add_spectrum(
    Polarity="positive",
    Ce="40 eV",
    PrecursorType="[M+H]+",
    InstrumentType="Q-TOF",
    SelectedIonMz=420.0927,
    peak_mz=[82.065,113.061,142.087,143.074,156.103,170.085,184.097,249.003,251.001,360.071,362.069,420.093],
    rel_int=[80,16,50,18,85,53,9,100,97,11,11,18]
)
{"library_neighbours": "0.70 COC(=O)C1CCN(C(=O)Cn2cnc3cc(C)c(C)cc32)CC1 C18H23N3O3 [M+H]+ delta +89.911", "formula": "C19H22BrN3O3", "fragments": "360.071 C17H19BrN3O+, 249.003 C11H10BrN2+, 184.097 C9H14NO3+, 170.085 C11H10N2+, 156.103 C8H14NO2+, 142.087 C7H12NO2+, 113.061 C6H9O2+, 82.065 C5H8N+", "smiles": "c1cc(-c2nn(CC(=O)N3CCC(C(=O)OC)CC3)cc2Br)ccc1C"}
